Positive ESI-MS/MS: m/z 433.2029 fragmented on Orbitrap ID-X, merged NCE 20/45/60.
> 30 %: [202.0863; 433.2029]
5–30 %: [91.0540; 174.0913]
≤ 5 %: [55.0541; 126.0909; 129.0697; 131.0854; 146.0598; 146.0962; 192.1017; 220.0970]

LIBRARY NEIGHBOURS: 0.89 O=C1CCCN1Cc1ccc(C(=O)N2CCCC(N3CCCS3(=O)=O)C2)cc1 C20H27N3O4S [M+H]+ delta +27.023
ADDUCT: [M+H]+
FORMULA: C25H25FN4O2
GROUPS: amide, lactam, benzene ring, pyrazole, aryl fluoride
SMILES: Cc1ccc(C(=O)N2CCCn3nc(-c4ccc(F)cc4)cc3C2)cc1N1CCCC1=O
